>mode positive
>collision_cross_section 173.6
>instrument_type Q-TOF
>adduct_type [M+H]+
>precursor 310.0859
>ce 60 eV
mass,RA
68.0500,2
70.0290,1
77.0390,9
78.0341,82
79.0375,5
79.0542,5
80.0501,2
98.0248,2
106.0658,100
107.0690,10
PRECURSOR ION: C13H16N3O4S+
FORMULA: C13H15N3O4S
RDBE: 8
GROUPS: amide; sulfonamide; pyridine; furan
SMILES: C(=O)(NC(C)c1ccccn1)c1ccc(S(=O)(=O)NC)o1
